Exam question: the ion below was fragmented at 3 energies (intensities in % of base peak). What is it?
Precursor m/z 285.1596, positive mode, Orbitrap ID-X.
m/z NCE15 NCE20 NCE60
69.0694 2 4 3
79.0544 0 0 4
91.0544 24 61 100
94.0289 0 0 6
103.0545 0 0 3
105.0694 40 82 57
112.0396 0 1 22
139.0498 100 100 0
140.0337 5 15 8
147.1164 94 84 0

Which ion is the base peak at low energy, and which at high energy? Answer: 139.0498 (C6H7N2O2+) and 91.0544 (C7H7+), respectively.
Adduct	[M+H]+
Fragments	147.1164 C11H15+, 139.0498 C6H7N2O2+, 91.0544 C7H7+
Formula	C17H20N2O2
Smiles	CC(C)(C)C(NC(=O)c1cccc(=O)[nH]1)c1ccccc1
